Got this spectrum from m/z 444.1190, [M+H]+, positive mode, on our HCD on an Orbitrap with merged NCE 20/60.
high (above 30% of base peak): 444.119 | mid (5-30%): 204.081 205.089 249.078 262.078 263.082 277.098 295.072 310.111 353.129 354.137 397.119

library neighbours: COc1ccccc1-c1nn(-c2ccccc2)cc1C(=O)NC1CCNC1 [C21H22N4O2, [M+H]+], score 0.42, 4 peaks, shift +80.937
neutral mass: 443.1117
candidate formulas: C24H17N3O6 (0.0 ppm), C27H22ClNOS (+1.5 ppm), C13H28ClF2N3O5S2 (-2.2 ppm); 137 CHNOPSFCl formulas within 5 ppm
formula: C24H17N3O6
smiles: COc1ccc2nc(C=Cc3cccc([N+](=O)[O-])c3)n(-c3ccc(C(=O)O)cc3)c(=O)c2c1
name: QNZ46
